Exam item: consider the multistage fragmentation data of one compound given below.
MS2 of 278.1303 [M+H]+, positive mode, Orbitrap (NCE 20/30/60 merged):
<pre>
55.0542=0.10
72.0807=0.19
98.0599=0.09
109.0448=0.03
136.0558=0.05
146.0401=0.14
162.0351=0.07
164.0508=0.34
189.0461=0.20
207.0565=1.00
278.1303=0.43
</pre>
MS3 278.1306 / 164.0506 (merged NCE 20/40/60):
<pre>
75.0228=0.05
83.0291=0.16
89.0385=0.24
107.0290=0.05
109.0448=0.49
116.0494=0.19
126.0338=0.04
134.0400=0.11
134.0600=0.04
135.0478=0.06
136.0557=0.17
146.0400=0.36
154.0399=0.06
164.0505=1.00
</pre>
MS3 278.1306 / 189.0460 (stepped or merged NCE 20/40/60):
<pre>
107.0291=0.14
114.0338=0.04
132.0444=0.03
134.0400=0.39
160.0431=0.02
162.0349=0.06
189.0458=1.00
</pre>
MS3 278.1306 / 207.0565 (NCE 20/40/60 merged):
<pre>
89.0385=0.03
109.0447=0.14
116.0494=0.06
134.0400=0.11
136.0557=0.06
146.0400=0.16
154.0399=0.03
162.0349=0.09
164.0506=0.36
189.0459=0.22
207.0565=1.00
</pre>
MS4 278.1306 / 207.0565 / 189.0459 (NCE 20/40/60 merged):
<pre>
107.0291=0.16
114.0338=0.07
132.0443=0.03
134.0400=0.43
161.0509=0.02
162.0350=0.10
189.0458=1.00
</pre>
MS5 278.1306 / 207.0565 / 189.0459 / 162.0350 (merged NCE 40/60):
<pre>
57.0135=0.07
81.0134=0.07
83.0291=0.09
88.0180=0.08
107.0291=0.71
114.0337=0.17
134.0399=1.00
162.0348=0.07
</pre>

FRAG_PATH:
C14H17FN3O2+, minus C5H10N2O gives C9H7FNO+
C14H17FN3O2+, minus C4H11NO gives C10H6FN2O+
C14H17FN3O2+, minus C4H9N gives C10H8FN2O2+, minus H2O gives C10H6FN2O+, minus CHN gives C9H5FNO+
1. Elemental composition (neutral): C14H16FN3O2
2. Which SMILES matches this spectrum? O=C1NCCc2c1ccc(NC(=O)N1CCCC1)c2F
